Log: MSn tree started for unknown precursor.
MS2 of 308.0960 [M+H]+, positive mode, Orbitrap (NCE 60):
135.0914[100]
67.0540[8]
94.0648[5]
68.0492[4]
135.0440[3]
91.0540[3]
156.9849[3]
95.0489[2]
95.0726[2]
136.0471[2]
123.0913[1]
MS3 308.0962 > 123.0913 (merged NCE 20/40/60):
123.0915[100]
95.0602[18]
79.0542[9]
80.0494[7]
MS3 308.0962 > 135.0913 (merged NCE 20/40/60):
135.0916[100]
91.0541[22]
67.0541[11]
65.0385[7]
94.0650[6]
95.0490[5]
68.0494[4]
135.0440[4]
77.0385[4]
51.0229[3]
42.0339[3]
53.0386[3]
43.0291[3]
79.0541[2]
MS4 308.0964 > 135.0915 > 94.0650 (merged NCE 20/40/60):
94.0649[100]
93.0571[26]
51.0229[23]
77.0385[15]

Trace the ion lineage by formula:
C15H16ClFN3O+ -(C8H5ClFNO)-> C7H11N2+
C15H16ClFN3O+ -(C7H5ClFNO)-> C8H11N2+ -(C2H3N)-> C6H8N+
1. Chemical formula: C15H15ClFN3O
2. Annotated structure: Cn1nc(CNC(=O)c2c(F)cccc2Cl)cc1C1CC1
